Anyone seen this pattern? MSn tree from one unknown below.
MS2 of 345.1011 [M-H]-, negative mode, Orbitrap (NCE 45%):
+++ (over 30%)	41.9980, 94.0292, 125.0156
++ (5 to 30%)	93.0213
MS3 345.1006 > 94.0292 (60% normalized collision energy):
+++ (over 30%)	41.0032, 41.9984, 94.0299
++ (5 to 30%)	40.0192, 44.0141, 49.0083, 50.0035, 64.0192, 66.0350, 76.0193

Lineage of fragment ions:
C18H18ClN2O3- -(C13H14ClNO2)-> C5H4NO-
FORMULA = C18H19ClN2O3
SMILES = O=C(NCCc1ccc(Cl)cc1)c1ccnc(OC2CCOC2)c1
